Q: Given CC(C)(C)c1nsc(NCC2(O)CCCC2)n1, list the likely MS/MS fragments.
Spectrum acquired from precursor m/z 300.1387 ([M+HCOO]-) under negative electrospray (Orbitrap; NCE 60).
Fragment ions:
strong (>30%): 41.014 44.998 139.087
medium (5-30%): 156.060
weak (<5%): 55.030 57.975 82.017 121.077
